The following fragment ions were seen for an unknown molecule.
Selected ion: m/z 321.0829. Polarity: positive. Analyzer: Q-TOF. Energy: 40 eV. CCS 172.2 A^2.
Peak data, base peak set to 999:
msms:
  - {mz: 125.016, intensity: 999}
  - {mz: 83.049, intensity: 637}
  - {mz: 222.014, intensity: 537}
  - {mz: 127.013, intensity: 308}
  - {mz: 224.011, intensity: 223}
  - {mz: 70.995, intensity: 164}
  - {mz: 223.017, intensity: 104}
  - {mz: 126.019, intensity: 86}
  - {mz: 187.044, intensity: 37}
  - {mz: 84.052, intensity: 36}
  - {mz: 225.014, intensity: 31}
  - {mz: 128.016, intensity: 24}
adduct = [M+H]+
formula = C16H17ClN2OS
smiles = CC1(C(=O)NCc2csc(Cc3ccc(Cl)cc3)n2)CC1
name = N-({2-[(4-chlorophenyl)methyl]-1,3-thiazol-4-yl}methyl)-1-methylcyclopropane-1-carboxamide
